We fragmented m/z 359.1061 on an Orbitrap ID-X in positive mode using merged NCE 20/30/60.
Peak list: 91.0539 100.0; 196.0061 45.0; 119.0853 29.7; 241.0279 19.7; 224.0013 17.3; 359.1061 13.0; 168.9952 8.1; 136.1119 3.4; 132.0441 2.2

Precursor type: [M+H]+. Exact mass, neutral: 358.0987. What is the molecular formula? C18H18N2O4S. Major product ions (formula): 241.0279 C9H9N2O4S+; 224.0013 C9H6NO4S+; 196.0061 C8H6NO3S+; 168.9952 C7H5O3S+; 136.1119 C9H14N+; 119.0853 C9H11+; 91.0539 C7H7+. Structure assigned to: 2-(1,1-dioxido-3-oxo-1,2-benzisothiazol-2(3H)-yl)-N-(1-methyl-2-phenylethyl)acetamide. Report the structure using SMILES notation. CC(Cc1ccccc1)NC(=O)CN1C(=O)c2ccccc2S1(=O)=O.
